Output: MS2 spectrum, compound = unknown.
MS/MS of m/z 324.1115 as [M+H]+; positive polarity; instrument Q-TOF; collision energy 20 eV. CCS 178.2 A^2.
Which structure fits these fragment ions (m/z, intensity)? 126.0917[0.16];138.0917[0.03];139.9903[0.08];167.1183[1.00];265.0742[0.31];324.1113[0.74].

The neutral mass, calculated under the [M+H]+ assumption, is 324.1115 - 1.0073 = 323.1042 Da.
formula_candidates=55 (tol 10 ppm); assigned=C15H18ClN3O3; error=+1.7 ppm; rdbe=8
Proposed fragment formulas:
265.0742 C13H14ClN2O2+, loss of C2H5NO
167.1183 C9H15N2O+, loss of C6H4ClNO2
139.9903 C6H3ClNO+, loss of C9H16N2O2
138.0917 C8H12NO+, loss of C7H7ClN2O2
126.0917 C7H12NO+, loss of C8H7ClN2O2
Verdict: (3aR,7aR)-2-(5-chloropyridine-3-carbonyl)-N-methyl-octahydropyrano[3,4-c]pyrrole-7a-carboxamide, formula C15H18ClN3O3, SMILES CNC(=O)C12CCOCC1CN(C(=O)c1cncc(Cl)c1)C2.
